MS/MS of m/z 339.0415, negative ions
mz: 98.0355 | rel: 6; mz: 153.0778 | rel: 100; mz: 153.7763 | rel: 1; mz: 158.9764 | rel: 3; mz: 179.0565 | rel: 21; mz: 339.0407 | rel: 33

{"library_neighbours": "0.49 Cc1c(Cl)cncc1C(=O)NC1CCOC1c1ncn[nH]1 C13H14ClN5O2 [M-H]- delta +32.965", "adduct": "[M-H]-", "candidate_formulas": "C13H8N8O2S (-0.9 ppm), C14H14Cl2N4O2 (-1.8 ppm), C10H9FN8O3S (-4.3 ppm), C15H8F4N2O3 (+4.9 ppm), C18H7F3N2O2 (+8.3 ppm); 126 CHNOPSFCl formulas within 10 ppm", "formula": "C14H14Cl2N4O2", "precursor_ion": "C14H13Cl2N4O2-", "fragments": "179.0565 C7H7N4O2-; 153.0778 C6H9N4O-; 98.0355 C3H4N3O-", "groups": "amide; benzene ring; aryl chloride", "name": "2-(2,5-dichlorophenyl)-N-[(2R,3S)-2-(1H-1,2,4-triazol-5-yl)oxolan-3-yl]acetamide", "smiles": "O=C(Cc1cc(Cl)ccc1Cl)NC1CCOC1c1ncn[nH]1", "instrument": "Bruker timsTOF Pro 2", "collision_energy": "20 eV", "ccs": "246.9"}
